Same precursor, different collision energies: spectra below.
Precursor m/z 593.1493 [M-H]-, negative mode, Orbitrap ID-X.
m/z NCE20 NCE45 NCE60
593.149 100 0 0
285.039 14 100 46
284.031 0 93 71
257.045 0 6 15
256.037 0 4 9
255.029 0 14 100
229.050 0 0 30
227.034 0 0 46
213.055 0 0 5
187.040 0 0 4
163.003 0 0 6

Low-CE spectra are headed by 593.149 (C27H29O15-); high-CE spectra are headed by 255.029 (C14H7O5-).
FRAGMENTS: 285.039 C15H9O6-, 284.031 C15H8O6-, 257.045 C14H9O5-, 255.029 C14H7O5-
FORMULA: C27H30O15
SMILES: OC1C(COC2OC(C)C(O)C(O)C2O)OC(Oc2c(-c3ccc(O)cc3)oc3cc(O)cc(O)c3c2=O)C(O)C1O
NAME: Nicotiflorin
